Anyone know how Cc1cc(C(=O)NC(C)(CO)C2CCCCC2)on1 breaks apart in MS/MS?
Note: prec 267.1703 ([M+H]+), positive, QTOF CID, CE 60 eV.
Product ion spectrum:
(127.052, 56) [C5H7N2O2+] | (110.024, 60) [C5H4NO2+] | (91.055, 38) | (82.030, 1000) [C4H4NO+] | (81.071, 322) [C6H9+] | (79.055, 263) [C6H7+] | (77.039, 56) | (67.055, 115) [C5H7+].
